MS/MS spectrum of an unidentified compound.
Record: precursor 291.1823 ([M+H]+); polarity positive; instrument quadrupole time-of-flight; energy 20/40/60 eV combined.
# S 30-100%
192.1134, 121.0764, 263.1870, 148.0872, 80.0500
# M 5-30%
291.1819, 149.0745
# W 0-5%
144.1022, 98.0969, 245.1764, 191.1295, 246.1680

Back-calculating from [M+H]+, 291.1823 - 1.0073 yields a neutral mass of 290.1750 Da.
How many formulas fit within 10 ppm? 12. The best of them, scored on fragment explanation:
C8H22N10S +0.2 ppm, 34%
C15H22N4O2 +2.6 ppm, 95%
C15H30OS2 +4.2 ppm, 19%
C8H19FN10O +7.9 ppm, 64%
C10H20F2N8 -9.9 ppm, 35%
Assigning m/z 245.1764 as C14H21N4+ works for C15H22N4O2; the same peak has no subformula in C8H19FN10O.
C15H22N4O2 explains the most fragment signal, so it is taken as the formula (+2.6 ppm, 7 rings plus double bonds).
Breaking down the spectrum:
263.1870 C14H23N4O+, loss of carbon monoxide (CO)
245.1764 C14H21N4+, loss of CH2O2
192.1134 C10H14N3O+, loss of C5H9NO
148.0872 C8H10N3+, loss of C7H13NO2
121.0764 C7H9N2+, loss of C8H14N2O2
98.0969 C6H12N+, loss of C9H11N3O2
80.0500 C5H6N+, loss of C10H17N3O2
Annotation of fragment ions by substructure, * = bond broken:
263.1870 *NCCN(C(=O)c1nc(C)c(C)nc1C)C(*)C(C)C
192.1134 *CCN(*)C(=O)c1nc(C)c(C)nc1C
121.0764 *c1nc(C)c(C)nc1C
Pretty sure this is Cc1nc(C)c(C(=O)N2CCNC(=O)C2C(C)C)nc1C - formula checks out as C15H22N4O2.
